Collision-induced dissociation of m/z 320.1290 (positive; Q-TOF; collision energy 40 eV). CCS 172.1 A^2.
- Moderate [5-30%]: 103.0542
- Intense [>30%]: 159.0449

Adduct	[M+H-H2O]+
Formula	C20H19NO4
Fragments	159.0449 C10H7O2+; 103.0542 C8H7+
Rdbe	12
Smiles	Cc1c(C(=O)NCC(C)(C(=O)O)c2ccccc2)oc2ccccc12
